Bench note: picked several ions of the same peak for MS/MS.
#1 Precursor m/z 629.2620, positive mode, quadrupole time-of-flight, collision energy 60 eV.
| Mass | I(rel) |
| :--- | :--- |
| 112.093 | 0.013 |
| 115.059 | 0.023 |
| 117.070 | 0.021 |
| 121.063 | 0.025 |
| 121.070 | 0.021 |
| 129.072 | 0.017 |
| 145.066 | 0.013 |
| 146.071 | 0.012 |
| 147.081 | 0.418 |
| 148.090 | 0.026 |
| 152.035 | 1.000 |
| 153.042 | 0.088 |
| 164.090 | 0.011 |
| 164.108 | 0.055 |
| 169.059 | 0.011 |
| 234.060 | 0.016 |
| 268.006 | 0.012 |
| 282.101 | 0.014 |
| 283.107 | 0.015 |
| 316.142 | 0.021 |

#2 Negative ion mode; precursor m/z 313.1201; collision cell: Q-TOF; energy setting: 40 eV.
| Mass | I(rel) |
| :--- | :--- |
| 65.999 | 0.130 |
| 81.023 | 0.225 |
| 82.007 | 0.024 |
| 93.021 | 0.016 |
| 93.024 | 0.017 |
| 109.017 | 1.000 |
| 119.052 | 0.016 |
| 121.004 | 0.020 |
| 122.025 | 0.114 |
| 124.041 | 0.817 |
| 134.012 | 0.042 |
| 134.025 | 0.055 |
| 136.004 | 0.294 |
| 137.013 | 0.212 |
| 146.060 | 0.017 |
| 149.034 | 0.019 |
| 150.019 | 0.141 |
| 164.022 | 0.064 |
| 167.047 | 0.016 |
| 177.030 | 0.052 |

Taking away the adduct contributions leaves 314.1274 from 629.2620 as [2M+H]+, 314.1274 from 313.1201 as [M-H]-.
- What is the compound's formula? C17H18N2O4
- Determine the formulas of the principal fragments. from the [2M+H]+ precursor, 164.108 C10H14NO+, 152.035 C7H6NO3+, 147.081 C10H11O+
- Resolved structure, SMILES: COc1cccc(C2CC2NC(=O)c2c[nH]c(=O)cc2OC)c1
- Proper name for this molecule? rac-4-methoxy-N-[(1R,2S)-2-(3-methoxyphenyl)cyclopropyl]-6-oxo-1,6-dihydropyridine-3-carboxamide
